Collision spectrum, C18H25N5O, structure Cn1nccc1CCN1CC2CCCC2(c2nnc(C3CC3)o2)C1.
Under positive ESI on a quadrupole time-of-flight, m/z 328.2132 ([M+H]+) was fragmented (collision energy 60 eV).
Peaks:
strong (>30%): 122.097 [C8H12N+]
medium (5-30%): 189.103 [C11H13N2O+] 165.103 [C9H13N2O+] 95.086 [C7H11+] 94.066 [C6H8N+] 93.070 [C7H9+] 91.055 [C7H7+] 81.070 [C6H9+] 79.055 [C6H7+] 77.039
weak (<5%): 232.144 [C13H18N3O+] 123.056 [C6H7N2O+] 110.097 [C7H12N+] 109.077 [C6H9N2+] 107.074 [C7H9N+] 80.050 [C5H6N+] 67.055 [C5H7+]
CCS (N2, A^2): 179.4
